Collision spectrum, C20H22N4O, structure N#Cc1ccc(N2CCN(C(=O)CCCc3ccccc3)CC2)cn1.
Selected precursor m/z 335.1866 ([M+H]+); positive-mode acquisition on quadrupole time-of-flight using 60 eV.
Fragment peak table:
91.055 100 C7H7+
128.062 18 C10H8+
129.070 17 C10H9+
146.072 15 C8H8N3+
119.061 10 C7H7N2+
132.056 7 C7H6N3+
105.070 7 C8H9+
127.055 6 C10H7+
